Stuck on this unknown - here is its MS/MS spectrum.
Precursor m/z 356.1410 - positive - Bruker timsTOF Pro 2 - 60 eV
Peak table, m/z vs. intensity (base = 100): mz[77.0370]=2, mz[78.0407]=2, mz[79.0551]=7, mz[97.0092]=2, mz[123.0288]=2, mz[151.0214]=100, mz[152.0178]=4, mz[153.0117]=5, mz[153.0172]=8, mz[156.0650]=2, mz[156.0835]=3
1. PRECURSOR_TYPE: [M+Na]+
2. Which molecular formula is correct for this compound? C17H23N3O2S
3. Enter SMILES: CC(C)(C)c1nc(C(C)(C)NC(=O)c2cc3c(s2)CCC3)no1
